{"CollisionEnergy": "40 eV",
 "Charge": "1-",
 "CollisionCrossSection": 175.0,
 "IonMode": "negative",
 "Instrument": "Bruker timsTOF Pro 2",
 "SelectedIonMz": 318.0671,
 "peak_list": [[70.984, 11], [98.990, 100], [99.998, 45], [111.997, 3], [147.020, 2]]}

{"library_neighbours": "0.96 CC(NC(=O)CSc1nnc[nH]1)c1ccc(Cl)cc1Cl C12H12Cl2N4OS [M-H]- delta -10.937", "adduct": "[M-H]-", "neutral_mass": "319.0739", "formula": "C13H13N5O3S", "smiles": "COc1ccc(-c2noc(CSc3nnc[nH]3)n2)cc1OC"}
